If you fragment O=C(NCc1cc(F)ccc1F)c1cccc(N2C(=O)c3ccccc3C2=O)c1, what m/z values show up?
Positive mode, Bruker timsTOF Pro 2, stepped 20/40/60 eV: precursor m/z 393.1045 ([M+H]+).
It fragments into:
101.020 4
107.029 3 C7H4F+
127.036 100 C7H5F2+
166.066 3 C12H8N+
222.055 9 C14H8NO2+
224.071 8 C14H10NO2+
249.066 3 C15H9N2O2+
250.051 18 C15H8NO3+
393.106 55 C22H15F2N2O3+
